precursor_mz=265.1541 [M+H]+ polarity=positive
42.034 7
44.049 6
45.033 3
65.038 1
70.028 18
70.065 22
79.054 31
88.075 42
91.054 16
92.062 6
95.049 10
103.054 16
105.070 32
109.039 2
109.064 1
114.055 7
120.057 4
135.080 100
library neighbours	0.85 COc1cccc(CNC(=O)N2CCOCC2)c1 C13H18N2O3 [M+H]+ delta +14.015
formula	C14H20N2O3
fragments	135.080 C9H11O+; 105.070 C8H9+; 88.075 C4H10NO+; 79.054 C6H7+; 70.065 C4H8N+
diagnostic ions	91.054 = benzyl/tropylium
smiles	COc1cc(C)cc(CNC(=O)N2CCOCC2)c1
instrument	Orbitrap ID-X
collision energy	60% (normalized)
